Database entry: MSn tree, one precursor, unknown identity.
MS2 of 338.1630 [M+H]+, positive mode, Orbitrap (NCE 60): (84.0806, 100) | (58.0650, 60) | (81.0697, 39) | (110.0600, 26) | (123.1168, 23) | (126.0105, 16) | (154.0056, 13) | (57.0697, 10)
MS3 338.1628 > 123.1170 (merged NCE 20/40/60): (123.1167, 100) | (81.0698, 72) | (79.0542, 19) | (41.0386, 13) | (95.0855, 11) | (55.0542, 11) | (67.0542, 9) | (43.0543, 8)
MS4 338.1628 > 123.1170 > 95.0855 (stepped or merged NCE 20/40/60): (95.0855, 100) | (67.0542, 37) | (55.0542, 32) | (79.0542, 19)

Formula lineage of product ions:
C17H25ClN3O2+ -(C8H10ClN3O2)-> C9H15+ -(C2H4)-> C7H11+
{"formula": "C17H24ClN3O2", "class": "Organic acids and derivatives > Carboxylic acids and derivatives > Amino acids, peptides, and analogues", "smiles": "CC1(C)CC(NC(=O)C(=O)Nc2ccc(Cl)cc2)CC(C)(C)N1"}
